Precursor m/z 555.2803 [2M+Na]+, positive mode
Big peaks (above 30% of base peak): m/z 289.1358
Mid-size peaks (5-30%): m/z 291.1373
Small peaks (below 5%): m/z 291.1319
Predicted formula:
C14H22N2OS
Instrument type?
Bruker timsTOF Pro 2
Collision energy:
40 eV
Collision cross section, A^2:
228.7
